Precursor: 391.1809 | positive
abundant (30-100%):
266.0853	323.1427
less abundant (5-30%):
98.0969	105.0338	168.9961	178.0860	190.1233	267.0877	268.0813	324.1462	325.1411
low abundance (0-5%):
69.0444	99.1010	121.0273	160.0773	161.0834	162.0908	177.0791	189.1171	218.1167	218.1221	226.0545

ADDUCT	[M+H]+
NEUTRAL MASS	390.1726
CANDIDATE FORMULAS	C19H26N4O3S (+2.7 ppm), C16H30ClF3N2OS (+4.3 ppm), C23H28ClFO2 (-6.6 ppm), C16H22N8O4 (-7.1 ppm); 104 CHNOPSFCl formulas within 10 ppm
FORMULA	C19H26N4O3S
SMILES	O=C(NCCCn1ccnc1)c1cccc(S(=O)(=O)N2CCCCCC2)c1
INSTRUMENT	Bruker timsTOF Pro 2
COLLISION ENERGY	40 eV
CCS	189.0
